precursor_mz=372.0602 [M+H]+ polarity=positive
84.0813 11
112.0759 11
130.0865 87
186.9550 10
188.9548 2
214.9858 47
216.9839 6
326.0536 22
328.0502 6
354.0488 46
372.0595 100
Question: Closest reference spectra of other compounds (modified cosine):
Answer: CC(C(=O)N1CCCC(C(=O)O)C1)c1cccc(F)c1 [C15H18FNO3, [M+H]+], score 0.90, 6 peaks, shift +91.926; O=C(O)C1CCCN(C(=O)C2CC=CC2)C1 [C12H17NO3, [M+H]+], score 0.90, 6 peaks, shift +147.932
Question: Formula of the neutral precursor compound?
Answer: C16H19BrFNO3
Question: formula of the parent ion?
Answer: C16H20BrFNO3+
Question: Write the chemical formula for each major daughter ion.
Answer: 354.0488 C16H18BrFNO2+, 214.9858 C9H9BrF+, 130.0865 C6H12NO2+
Question: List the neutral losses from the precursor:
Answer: H2O (water) to 354.0488
Question: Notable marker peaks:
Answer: 84.0813 = tetrahydropyridinium (piperidine type)
Question: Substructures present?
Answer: carboxylic acid, amide, benzene ring, piperidine, aryl fluoride, aryl bromide
Question: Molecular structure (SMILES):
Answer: CC(Cc1ccc(F)c(Br)c1)C(=O)N1CCCC(C(=O)O)C1
Question: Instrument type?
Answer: Bruker timsTOF Pro 2
Question: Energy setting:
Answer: 20 eV
Question: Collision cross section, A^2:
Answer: 171.5
